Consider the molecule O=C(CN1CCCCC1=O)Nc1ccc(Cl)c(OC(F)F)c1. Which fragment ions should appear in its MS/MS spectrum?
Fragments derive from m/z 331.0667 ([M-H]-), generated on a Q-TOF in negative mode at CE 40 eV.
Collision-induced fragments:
192.003:999[C7H5ClF2NO-] 171.997:172[C7H4ClFNO-] 167.985:154[C7H3ClNO2-] 331.068:147[C14H14ClF2N2O3-] 123.996:146[C6H3ClN-] 142.006:106[C6H5ClNO-] 281.070:39[C13H14ClN2O3-] 264.067:21[C13H13ClN2O2-]
